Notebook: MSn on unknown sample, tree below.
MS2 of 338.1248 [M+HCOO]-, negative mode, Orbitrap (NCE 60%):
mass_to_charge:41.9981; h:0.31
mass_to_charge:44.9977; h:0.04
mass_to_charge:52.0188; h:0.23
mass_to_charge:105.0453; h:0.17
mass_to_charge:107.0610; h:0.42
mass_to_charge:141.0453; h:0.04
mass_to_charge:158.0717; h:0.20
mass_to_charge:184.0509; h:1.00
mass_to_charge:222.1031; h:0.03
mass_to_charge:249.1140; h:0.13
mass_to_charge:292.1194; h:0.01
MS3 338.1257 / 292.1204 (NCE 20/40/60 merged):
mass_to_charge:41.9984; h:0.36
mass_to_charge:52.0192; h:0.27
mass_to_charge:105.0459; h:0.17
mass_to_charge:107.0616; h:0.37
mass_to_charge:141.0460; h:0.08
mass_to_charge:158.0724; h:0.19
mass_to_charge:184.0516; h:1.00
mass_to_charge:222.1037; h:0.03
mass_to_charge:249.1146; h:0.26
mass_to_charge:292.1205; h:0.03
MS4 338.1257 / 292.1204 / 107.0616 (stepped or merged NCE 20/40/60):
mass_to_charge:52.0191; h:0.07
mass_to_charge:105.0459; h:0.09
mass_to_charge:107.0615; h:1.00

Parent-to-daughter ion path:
C17H16N5O3-, minus CH2O2 gives C16H14N5O-, minus C10H7N3O gives C6H7N2-
Identify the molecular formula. C16H15N5O. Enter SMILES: c1c(NC(=O)c2n[nH]c3c2CCC3)cccc1-c1ccn[nH]1.
